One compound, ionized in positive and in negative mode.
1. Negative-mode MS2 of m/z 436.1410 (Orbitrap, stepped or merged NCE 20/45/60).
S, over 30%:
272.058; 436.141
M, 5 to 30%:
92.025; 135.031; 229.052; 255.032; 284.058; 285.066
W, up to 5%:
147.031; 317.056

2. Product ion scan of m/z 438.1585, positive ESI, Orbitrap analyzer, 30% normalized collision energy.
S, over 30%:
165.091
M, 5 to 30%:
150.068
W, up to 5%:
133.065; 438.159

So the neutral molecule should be 437.1483 from 436.1410 as [M-H]-, 437.1512 from 438.1585 as [M+H]+.
{"formula": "C22H20FN5O4", "fragments": "from the [M+H]+ precursor, 165.091 C10H13O2+", "smiles": "COc1ccc(CCNc2ncc3c(=O)n(-c4cccc(F)c4)c(=O)[nH]c3n2)cc1OC"}
